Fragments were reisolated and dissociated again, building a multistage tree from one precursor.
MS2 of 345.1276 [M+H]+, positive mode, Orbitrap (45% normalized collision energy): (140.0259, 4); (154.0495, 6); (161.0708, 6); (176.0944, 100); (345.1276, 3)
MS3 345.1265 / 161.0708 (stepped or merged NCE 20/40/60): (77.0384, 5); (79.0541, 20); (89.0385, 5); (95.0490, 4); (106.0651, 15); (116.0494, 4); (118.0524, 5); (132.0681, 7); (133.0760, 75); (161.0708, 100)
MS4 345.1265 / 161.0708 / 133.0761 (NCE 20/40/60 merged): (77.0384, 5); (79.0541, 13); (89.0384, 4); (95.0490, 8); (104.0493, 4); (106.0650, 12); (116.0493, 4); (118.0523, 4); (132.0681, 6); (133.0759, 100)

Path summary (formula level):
C18H21N2O3S+, minus C9H12O2S gives C9H9N2O+, minus CO gives C8H9N2+
Question: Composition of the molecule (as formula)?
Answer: C18H20N2O3S
Question: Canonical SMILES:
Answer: Cc1cccc(CS(=O)(=O)Nc2ccc3c(c2)CCC(=O)N3C)c1
